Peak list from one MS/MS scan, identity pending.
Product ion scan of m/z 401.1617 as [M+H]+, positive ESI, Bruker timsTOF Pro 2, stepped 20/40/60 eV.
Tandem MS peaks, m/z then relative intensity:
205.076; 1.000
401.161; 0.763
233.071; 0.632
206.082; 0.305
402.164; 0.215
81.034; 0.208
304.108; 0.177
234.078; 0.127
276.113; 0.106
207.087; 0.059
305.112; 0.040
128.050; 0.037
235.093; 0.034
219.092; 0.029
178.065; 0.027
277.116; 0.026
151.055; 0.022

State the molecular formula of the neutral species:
C23H20N4O3
Suggested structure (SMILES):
CN(CC(=O)NCc1ccco1)C(=O)c1cc(-c2cccnc2)nc2ccccc12
